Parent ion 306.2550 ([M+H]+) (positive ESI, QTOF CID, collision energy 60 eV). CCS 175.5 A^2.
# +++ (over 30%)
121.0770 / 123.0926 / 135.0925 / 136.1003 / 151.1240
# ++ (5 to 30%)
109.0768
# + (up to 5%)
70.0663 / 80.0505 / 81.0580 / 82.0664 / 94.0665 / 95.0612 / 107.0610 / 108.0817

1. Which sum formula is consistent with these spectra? C18H31N3O
2. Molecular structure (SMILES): CCc1nn(C)c(CC)c1CN1CC(C)(C)C1C1CCCO1
3. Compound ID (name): 4-{[3,3-dimethyl-2-(oxolan-2-yl)azetidin-1-yl]methyl}-3,5-diethyl-1-methyl-1H-pyrazole
